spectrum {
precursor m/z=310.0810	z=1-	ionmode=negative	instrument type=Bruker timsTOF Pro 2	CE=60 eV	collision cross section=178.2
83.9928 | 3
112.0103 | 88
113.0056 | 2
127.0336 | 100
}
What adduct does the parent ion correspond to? [M-H]-. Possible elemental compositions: C12H17N5OS2 (+2.6 ppm), C11H13N5O6 (+5.4 ppm), C16H19ClFNS (-9.0 ppm), C12H20ClFNO3P (+9.5 ppm); 53 CHNOPSFCl formulas within 10 ppm. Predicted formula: C12H17N5OS2. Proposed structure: C(C)(C)(C)c1nnc(NC(=O)N(C)Cc2cscn2)s1. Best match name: 1-(5-tert-butyl-1,3,4-thiadiazol-2-yl)-3-methyl-3-[(1,3-thiazol-4-yl)methyl]urea.
